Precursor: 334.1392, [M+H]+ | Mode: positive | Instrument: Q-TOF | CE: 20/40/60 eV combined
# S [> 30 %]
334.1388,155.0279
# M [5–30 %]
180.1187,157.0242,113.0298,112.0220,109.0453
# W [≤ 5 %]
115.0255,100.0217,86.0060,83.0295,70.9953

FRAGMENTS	180.1187 C11H15FN+; 155.0279 C6H7N2OS+; 113.0298 C5H7NS+; 112.0220 C5H6NS+; 109.0453 C7H6F+
FORMULA	C17H20FN3OS
GROUPS	urea; benzene ring; thiazole; aryl fluoride
SMILES	c1(F)ccccc1CN(C(=O)NCc1cnc(C)s1)C1CCC1
